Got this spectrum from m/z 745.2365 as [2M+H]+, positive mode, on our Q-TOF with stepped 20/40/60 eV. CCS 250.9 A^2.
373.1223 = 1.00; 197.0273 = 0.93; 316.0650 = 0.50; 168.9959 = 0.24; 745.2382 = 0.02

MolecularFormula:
C19H20N2O4S
Present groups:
amide; sulfone; benzene ring
Which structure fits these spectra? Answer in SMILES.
CCS(=O)(=O)c1ccccc1C(=O)Nc1cccc(C(=O)NC2CC2)c1
